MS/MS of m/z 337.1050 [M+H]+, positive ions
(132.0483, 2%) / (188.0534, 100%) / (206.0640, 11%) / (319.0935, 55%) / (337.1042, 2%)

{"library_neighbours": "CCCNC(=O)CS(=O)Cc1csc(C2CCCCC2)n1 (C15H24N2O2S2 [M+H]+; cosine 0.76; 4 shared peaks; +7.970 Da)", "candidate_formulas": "C9H22Cl2N4O5 (+3.0 ppm), C16H20N2O2S2 (+3.3 ppm), C10H13N10O2P (+5.0 ppm), C10H17ClN6O5 (+8.4 ppm); 93 CHNOPSFCl formulas within 10 ppm", "formula": "C16H20N2O2S2", "precursor_ion": "C16H21N2O2S2+", "neutral_losses": "H2O (water) to 319.0935", "smiles": "S(=O)(CC(=O)NCCC)Cc1csc(Cc2ccccc2)n1", "instrument": "Bruker timsTOF Pro 2", "collision_energy": "20 eV", "ccs": "176.3"}
